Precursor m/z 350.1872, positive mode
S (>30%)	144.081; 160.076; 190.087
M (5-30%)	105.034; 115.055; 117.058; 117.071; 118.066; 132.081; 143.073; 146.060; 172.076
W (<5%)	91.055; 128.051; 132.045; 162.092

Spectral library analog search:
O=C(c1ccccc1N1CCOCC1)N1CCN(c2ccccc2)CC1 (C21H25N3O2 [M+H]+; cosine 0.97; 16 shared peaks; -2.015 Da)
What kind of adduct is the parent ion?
[M+H]+
Which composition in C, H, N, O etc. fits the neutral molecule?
C21H23N3O2
What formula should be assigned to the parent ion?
C21H24N3O2+
Annotate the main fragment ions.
190.087 C11H12NO2+; 172.076 C11H10NO+; 160.076 C10H10NO+; 146.060 C9H8NO+; 144.081 C10H10N+; 132.081 C9H10N+; 118.066 C8H8N+; 105.034 C7H5O+
Informative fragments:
105.034 = benzoyl
Please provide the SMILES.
O=C(NCCc1c[nH]c2ccccc12)c1ccccc1N1CCOCC1
Compound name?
N-[2-(1H-indol-3-yl)ethyl]-2-(morpholin-4-yl)benzamide
Instrument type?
Bruker timsTOF Pro 2
Energy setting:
40 eV
CCS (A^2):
179.1
